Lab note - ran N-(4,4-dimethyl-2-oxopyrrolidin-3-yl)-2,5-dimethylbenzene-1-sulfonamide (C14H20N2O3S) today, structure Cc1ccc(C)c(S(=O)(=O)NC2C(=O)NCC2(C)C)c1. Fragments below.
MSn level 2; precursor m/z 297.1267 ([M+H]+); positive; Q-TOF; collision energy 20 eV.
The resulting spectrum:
<ms2>
<ion mz="72.082" h="2.9"/>
<ion mz="91.055" h="2.2"/>
<ion mz="105.071" h="54.2"/>
<ion mz="111.093" h="2.3"/>
<ion mz="125.043" h="11.1"/>
<ion mz="127.087" h="8.3"/>
<ion mz="153.037" h="100.0"/>
<ion mz="169.032" h="16.6"/>
<ion mz="191.049" h="2.7"/>
<ion mz="240.106" h="8.7"/>
<ion mz="269.132" h="2.3"/>
<ion mz="279.117" h="7.3"/>
<ion mz="297.128" h="34.2"/>
</ms2>
CCS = 166.2
